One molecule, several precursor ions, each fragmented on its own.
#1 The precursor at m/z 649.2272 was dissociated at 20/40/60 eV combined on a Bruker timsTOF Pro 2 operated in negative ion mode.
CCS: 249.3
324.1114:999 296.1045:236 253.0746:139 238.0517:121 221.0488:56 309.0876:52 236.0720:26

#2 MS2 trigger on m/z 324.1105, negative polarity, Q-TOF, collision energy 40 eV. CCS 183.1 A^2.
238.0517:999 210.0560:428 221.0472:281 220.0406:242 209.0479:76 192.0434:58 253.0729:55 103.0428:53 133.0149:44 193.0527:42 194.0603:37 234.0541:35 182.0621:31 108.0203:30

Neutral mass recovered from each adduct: 325.1172 from 649.2272 as [2M-H]-, 325.1178 from 324.1105 as [M-H]-.
Candidate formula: C16H15N5O3
Fragment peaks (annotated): from the [2M-H]- precursor, 324.1114 C16H14N5O3-; 238.0517 C14H8NO3-
Structure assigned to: 2,3-dimethoxy-N-[3-(1H-1,2,3,4-tetrazol-5-yl)phenyl]benzamide
Deduced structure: COc1cccc(C(=O)Nc2cccc(-c3nnn[nH]3)c2)c1OC
